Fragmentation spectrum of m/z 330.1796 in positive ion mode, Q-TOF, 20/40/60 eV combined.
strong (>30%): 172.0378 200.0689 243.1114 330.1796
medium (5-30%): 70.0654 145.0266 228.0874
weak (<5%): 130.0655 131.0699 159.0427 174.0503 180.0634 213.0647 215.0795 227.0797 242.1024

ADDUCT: [M+H]+
FRAGMENTS: 243.1114 C12H14F3N2+, 228.0874 C11H11F3N2+, 200.0689 C10H9F3N+, 172.0378 C8H5F3N+, 145.0266 C7H4F3+
FORMULA: C16H22F3N3O
RDBE: 6
SMILES: CCNC(=O)CCN1CCN(c2cccc(C(F)(F)F)c2)CC1
NAME: N-ethyl-3-{4-[3-(trifluoromethyl)phenyl]piperazin-1-yl}propanamide
